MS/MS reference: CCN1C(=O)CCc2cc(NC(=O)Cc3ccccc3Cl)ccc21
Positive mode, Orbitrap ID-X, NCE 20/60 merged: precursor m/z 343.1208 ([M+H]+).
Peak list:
121.0759 4
125.0151 27
134.0837 4
135.0916 3
145.0759 5
161.0709 2
162.0787 34
163.0866 9
191.1178 6
315.0904 4
343.1205 100
